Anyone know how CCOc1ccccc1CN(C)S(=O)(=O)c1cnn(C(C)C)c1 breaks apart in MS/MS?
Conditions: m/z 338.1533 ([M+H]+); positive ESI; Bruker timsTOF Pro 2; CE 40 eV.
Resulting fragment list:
135.0807 61
130.9910 5
117.0706 8
115.0545 5
107.0859 25
107.0496 19
105.0707 6
91.0546 100
79.0544 5
77.0388 4
65.0389 2
